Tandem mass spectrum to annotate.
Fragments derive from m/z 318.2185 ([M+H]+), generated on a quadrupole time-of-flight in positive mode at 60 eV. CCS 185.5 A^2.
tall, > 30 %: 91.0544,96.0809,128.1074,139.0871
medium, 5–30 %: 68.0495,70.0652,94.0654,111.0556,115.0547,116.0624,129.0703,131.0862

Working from [M+H]+: M = 318.2185 - 1.0073 = 317.2112 Da.
Only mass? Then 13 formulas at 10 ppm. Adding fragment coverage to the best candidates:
C18H27N3O2 +2.8 ppm, 100%
C11H24FN9O +7.7 ppm, 86%
C23H27N -9.9 ppm, 78%
Since C18H27N3O2 explains more fragment intensity than any rival, it was chosen (+2.8 ppm, RDBE 7).
Key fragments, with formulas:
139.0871 C7H11N2O+, loss of C11H17NO
131.0862 C10H11+, loss of C8H17N3O2
129.0703 C10H9+, loss of C8H19N3O2
128.1074 C7H14NO+, loss of C11H14N2O
116.0624 C9H8+, loss of C9H20N3O2
115.0547 C9H7+, loss of C9H21N3O2
96.0809 C6H10N+, loss of C12H18N2O2
91.0544 C7H7+, loss of C11H21N3O2; benzyl/tropylium
70.0652 C4H8N+, loss of C14H20N2O2; pyrrolinium (proline/pyrrolidine immonium)
Which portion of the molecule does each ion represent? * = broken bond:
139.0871 *CCN1CCC(NC(*)=O)C1
131.0862 *C1CC(c2ccccc2)C1
129.0703 *C1CC(c2ccccc2)C1
128.1074 *C1CCN(CCOC)C1
On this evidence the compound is 1-[1-(2-methoxyethyl)pyrrolidin-3-yl]-3-(3-phenylcyclobutyl)urea (C18H27N3O2), SMILES COCCN1CCC(NC(=O)NC2CC(c3ccccc3)C2)C1.
